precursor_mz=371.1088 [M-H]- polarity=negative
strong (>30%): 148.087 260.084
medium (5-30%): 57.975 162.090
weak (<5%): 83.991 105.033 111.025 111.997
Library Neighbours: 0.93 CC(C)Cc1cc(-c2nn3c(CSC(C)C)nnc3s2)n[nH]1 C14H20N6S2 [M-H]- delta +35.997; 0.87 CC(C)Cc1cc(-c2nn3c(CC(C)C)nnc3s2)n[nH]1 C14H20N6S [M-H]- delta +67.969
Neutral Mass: 372.1169
Formula: C17H17FN6OS
Smiles: CC(C)Cc1cc(-c2nn3c(COc4ccc(F)cc4)nnc3s2)n[nH]1
Instrument: Orbitrap ID-X
Collision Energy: 45% (normalized)
